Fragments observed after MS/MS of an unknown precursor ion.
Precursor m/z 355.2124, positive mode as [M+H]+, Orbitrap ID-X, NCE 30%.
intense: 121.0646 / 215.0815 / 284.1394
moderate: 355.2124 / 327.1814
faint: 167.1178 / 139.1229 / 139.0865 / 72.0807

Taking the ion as [M+H]+, the neutral mass is 355.2124 - 1.0073 = 354.2051 Da.
20 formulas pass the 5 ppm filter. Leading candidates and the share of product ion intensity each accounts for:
C20H34OS2 0.0 ppm, 57%
C20H26N4O2 -1.3 ppm, 100%
C19H30O6 +2.5 ppm, 54%
C13H23FN10O +3.1 ppm, 58%
C17H27FN4O3 -4.5 ppm, 58%
Peak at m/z 215.0815: consistent with C12H11N2O2+ from C20H26N4O2, impossible for C13H23FN10O.
Assigned: C20H26N4O2; ppm error -1.3; rings + double bonds 10.
My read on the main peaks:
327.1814 C18H23N4O2+, loss of ethylene (C2H4)
284.1394 C16H18N3O2+, loss of pyrrolidine (C4H9N)
215.0815 C12H11N2O2+, loss of C8H16N2
167.1178 C9H15N2O+, loss of C11H12N2O
121.0646 C8H9O+, loss of C12H18N4O; methoxybenzyl
Putative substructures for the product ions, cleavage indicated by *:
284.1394 *C1CCN(C(=O)c2cnn(Cc3ccc(OC)cc3)c2)C1
215.0815 *C(=O)c1cnn(Cc2ccc(OC)cc2)c1
167.1178 *C(=O)N1CCC(N2CCCC2)C1
121.0646 *Cc1ccc(OC)cc1
Assigned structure COc1ccc(Cn2cc(C(=O)N3CCC(N4CCCC4)C3)cn2)cc1; molecular formula C20H26N4O2.
